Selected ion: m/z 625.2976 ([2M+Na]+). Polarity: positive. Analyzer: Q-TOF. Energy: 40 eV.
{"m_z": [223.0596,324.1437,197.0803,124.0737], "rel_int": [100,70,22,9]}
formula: C15H19N5O2
fragments: 324.1437 C15H19N5NaO2+, 223.0596 C10H8N4NaO+, 197.0803 C9H10N4Na+, 124.0737 C5H11NNaO+
rdbe: 9
smiles: Cc1cc(NC(=O)NCC2CCCO2)n(-c2ccccn2)n1
